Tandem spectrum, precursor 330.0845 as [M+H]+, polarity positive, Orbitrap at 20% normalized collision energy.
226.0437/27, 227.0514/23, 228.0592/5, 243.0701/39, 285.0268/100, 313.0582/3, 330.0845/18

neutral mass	329.0769
formula	C15H15N5S2
groups	benzene ring, thiophene, pyrimidine
smiles	c12ncnc(NNC(=S)NCC)c1c(-c1ccccc1)cs2
